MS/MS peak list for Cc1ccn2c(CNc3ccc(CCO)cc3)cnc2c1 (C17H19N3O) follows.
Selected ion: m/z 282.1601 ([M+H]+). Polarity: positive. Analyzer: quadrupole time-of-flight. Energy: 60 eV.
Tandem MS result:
65.0389 3; 91.0543 3 [C7H7+]; 92.0499 21 [C6H6N+]; 93.0575 19 [C6H7N+]; 119.0735 8 [C8H9N+];
131.0609 3 [C8H7N2+]; 132.0687 4 [C8H8N2+]; 133.0764 21 [C8H9N2+]; 144.0684 3 [C9H8N2+]; 145.0767 100 [C9H9N2+]
